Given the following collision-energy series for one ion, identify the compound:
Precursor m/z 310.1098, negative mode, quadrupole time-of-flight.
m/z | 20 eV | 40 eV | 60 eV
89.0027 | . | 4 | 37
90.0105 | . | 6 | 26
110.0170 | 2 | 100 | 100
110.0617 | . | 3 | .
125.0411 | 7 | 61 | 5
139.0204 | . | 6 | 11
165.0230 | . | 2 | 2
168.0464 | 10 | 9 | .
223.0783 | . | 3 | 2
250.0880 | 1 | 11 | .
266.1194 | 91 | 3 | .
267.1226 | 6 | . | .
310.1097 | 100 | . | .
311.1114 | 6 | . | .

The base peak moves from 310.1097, C15H17FNO5-, at the lowest energy to 110.0170, C6H3FO-, at the highest.
1. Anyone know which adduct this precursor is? [M-H]-
2. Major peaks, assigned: 266.1194 C14H17FNO3-, 250.0880 C13H13FNO3-, 139.0204 C7H4FO2-, 125.0411 C7H6FO-, 110.0170 C6H3FO-, 90.0105 C6H2O-, 89.0027 C6HO-
3. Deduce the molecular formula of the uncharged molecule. C15H18FNO5
4. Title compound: 2-[(4-fluoro-3-methoxyphenyl)formamido]-2-(oxan-4-yl)acetic acid
5. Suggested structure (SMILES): COc1cc(C(=O)NC(C(=O)O)C2CCOCC2)ccc1F
